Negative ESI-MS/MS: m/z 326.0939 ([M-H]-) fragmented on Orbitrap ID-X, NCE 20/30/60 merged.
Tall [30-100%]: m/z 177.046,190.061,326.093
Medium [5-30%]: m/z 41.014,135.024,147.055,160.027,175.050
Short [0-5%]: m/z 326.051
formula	C17H14FN3O3
smiles	c1(-c2nnc(NC(=O)Cc3ccc(F)cc3)o2)cccc(OC)c1
